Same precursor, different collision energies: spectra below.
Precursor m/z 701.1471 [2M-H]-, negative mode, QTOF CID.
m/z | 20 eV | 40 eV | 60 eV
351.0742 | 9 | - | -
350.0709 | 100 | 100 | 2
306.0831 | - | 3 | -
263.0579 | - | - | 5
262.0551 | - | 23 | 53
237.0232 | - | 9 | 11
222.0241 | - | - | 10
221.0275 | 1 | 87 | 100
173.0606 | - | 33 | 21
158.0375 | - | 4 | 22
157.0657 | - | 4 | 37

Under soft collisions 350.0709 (C16H16NO6S-) leads; under hard collisions 221.0275 (C11H9O3S-) leads.
Base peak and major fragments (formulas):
350.0709 C16H16NO6S-, 262.0551 C13H12NO3S-, 222.0241 C10H8NO3S-, 221.0275 C11H9O3S-, 157.0657 C11H9O-
What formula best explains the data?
C16H17NO6S
Annotated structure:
O=S(=O)(c1ccc(OC)c2ccccc12)N1CCOCC1C(=O)O
